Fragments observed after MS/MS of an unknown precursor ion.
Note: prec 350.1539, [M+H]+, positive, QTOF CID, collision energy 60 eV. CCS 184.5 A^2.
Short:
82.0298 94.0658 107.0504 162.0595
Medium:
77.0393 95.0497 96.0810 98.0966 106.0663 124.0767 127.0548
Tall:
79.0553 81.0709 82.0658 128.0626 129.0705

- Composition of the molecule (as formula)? C17H23N3O3S
- Name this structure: N-{1H,1aH,6H,6aH-cyclopropa[a]inden-1-yl}-4-(sulfamoylmethyl)piperidine-1-carboxamide
- Inferred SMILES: NS(=O)(=O)CC1CCN(C(=O)NC2C3Cc4ccccc4C32)CC1
